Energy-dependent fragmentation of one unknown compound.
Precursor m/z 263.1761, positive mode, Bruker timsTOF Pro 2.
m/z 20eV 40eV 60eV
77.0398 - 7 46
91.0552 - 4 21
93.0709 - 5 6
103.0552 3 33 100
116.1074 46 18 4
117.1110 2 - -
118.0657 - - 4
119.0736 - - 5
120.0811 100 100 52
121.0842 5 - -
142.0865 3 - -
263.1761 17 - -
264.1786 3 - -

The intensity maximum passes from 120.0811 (C8H10N+) at low energy to 103.0552 (C8H7+) at high energy.
Which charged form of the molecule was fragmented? [M+H]+. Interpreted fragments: 120.0811 C8H10N+; 116.1074 C6H14NO+; 103.0552 C8H7+; 91.0552 C7H7+; 77.0398 C6H5+. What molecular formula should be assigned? C15H22N2O2. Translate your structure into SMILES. c1ccccc1CC(N)C(=O)N1CCOC(CC)C1. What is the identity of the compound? (2S)-2-amino-1-(2-ethylmorpholin-4-yl)-3-phenylpropan-1-one.
